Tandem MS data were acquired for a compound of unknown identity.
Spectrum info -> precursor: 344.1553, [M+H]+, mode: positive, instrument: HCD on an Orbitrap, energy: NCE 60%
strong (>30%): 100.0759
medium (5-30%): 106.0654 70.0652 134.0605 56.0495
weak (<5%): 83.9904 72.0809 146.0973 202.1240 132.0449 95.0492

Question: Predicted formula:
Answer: C17H21N5OS
Question: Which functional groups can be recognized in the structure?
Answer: tertiary amine, benzene ring, morpholine
Question: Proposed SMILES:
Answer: CCC(c1ccccc1)c1nn2c(CN3CCOCC3)nnc2s1
